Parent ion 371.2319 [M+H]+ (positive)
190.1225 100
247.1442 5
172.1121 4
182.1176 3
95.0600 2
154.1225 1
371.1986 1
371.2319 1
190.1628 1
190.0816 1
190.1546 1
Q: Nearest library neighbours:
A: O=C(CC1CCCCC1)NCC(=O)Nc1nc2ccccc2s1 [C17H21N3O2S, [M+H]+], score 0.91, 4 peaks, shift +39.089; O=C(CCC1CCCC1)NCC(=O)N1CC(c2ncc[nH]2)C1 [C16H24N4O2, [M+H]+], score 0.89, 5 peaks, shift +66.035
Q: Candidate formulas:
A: C20H32F2N2S (-2.2 ppm), C22H30N2O3 (-2.8 ppm), C14H32ClFN6O2 (-3.5 ppm), C18H26N8O (+4.5 ppm), C15H30N8OS (-4.6 ppm); 20 CHNOPSFCl formulas within 5 ppm
Q: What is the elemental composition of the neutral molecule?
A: C22H30N2O3
Q: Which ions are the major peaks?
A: 247.1442 C14H19N2O2+, 190.1225 C12H16NO+, 172.1121 C12H14N+
Q: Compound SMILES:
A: O=C(CCC1CCCC1)NCC(=O)N1CCCC2(C1)OCc1ccccc12
Q: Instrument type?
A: Orbitrap ID-X
Q: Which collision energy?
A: NCE 20%
